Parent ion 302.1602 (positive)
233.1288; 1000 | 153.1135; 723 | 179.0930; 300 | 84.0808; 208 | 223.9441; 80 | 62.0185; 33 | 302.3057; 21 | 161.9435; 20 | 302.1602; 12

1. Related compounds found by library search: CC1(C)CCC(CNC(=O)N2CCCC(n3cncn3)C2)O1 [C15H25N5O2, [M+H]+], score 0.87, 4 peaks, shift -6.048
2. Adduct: [M+H]+
3. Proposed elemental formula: C15H19N5O2
4. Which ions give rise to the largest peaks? 233.1288 C13H17N2O2+, 179.0930 C8H11N4O+, 153.1135 C7H13N4+, 84.0808 C5H10N+
5. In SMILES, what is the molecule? COc1cccc(NC(=O)N2CCCC2Cn2cncn2)c1
6. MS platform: Orbitrap ID-X
7. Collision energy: NCE 20%
